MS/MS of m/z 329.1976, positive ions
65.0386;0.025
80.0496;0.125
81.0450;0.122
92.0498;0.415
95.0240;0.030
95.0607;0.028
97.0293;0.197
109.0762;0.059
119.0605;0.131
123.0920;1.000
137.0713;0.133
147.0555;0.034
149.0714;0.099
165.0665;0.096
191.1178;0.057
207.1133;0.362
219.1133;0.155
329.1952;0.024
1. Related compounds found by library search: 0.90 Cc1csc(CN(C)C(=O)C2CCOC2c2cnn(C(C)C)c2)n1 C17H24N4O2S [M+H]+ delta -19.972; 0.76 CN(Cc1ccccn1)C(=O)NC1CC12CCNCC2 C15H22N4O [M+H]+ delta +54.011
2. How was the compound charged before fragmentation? [M+H]+
3. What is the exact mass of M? 328.1899
4. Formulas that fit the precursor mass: C18H24N4O2 (+1.2 ppm), C18H32OS2 (+2.6 ppm), C11H29FN6S2 (+7.3 ppm), C14H20N10 (+9.4 ppm); 31 CHNOPSFCl formulas within 10 ppm
5. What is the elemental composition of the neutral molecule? C18H24N4O2
6. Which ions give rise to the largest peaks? 207.1133 C11H15N2O2+, 123.0920 C7H11N2+, 92.0498 C6H6N+
7. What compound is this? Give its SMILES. CC(C)n1cc(C2OCCC2C(=O)N(C)Cc2ccccn2)cn1
8. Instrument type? Bruker timsTOF Pro 2
9. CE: 20/40/60 eV combined
10. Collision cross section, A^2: 172.2
